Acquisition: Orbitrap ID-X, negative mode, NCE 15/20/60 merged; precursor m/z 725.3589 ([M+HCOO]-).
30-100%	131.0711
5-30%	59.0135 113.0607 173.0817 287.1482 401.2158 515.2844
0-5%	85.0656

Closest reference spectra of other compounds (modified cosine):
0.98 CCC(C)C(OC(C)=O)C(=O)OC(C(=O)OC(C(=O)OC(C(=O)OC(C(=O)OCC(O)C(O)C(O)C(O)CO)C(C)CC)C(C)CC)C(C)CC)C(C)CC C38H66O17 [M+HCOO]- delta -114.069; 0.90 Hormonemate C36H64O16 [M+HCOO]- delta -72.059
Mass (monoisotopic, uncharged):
680.3619
Molecular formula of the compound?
C32H56O15
Can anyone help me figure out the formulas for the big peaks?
401.2158 C20H33O8-; 173.0817 C8H13O4-; 131.0711 C6H11O3-; 113.0607 C6H9O2-; 59.0135 C2H3O2-
Candidate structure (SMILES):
C(O)(COC(=O)C(OC(=O)C(OC(=O)C(OC(=O)C(OC(C)=O)C(C)CC)C(C)CC)C(C)CC)C(C)CC)C(O)C(O)C(O)CO
